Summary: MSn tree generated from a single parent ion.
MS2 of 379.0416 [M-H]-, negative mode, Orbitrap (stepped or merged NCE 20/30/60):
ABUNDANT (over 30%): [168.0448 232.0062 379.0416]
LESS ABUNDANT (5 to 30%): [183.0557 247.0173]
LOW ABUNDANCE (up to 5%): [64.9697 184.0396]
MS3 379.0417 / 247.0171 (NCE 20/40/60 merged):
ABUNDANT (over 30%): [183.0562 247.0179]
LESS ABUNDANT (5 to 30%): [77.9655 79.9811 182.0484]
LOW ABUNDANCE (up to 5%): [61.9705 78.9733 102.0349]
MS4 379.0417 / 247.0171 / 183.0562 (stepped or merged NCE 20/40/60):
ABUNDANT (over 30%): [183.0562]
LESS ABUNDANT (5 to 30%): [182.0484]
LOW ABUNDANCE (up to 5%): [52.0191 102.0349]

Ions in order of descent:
C16H15N2O5S2-, minus C5H8O2S gives C11H7N2O3S-
{"formula": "C16H16N2O5S2", "smiles": "C(CSC)C(NS(=O)(=O)c1ccc2c3c(cccc13)C(=O)N2)C(=O)O"}
